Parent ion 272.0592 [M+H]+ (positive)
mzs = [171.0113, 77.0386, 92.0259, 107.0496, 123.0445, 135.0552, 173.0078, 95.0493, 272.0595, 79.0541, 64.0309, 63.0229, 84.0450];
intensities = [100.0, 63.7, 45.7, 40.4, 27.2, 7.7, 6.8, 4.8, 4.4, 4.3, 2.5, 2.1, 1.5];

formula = C11H13NO5S
diagnostic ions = 77.0386 = phenyl
rdbe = 6
smiles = COc1ccc(S(=O)(=O)N2CC(C(=O)O)C2)cc1
instrument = Bruker timsTOF Pro 2
collision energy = stepped 20/40/60 eV
ccs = 156.1
